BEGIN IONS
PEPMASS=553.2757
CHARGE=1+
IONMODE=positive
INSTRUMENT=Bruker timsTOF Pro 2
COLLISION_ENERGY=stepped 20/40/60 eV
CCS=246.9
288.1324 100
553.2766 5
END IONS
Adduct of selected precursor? [2M+Na]+. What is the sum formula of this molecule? C13H19N3O3.
